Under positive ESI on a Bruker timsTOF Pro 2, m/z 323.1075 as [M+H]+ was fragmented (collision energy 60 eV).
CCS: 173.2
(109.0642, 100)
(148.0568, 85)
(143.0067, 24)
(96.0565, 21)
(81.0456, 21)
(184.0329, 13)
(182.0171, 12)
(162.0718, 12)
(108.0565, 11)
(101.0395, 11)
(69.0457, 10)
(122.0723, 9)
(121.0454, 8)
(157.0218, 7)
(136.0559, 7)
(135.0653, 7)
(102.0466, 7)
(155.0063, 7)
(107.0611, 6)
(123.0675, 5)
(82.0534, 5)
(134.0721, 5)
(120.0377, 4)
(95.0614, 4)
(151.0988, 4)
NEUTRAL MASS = 322.0997
FORMULA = C15H16ClFN4O
FRAGMENTS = 184.0329 C9H8ClFN+, 182.0171 C9H6ClFN+, 162.0718 C10H9FN+, 157.0218 C8H7ClF+, 148.0568 C9H7FN+, 143.0067 C7H5ClF+, 136.0559 C8H7FN+, 121.0454 C8H6F+
SMILES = Nc1ccnc(CN2CCOC(c3ccc(F)cc3Cl)C2)n1
